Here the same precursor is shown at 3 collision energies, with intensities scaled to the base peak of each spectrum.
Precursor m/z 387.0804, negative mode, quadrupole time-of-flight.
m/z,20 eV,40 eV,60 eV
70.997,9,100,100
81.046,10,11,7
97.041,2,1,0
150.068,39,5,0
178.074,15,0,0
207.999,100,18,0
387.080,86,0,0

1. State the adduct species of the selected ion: [M-H]-
2. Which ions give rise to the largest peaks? 207.999 C10H7ClNS-; 178.074 C7H8N5O-
3. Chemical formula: C17H17ClN6OS
4. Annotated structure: Cc1nc(-c2ccc(Cl)cc2)sc1C(=O)NC(C)c1nnnn1C1CC1
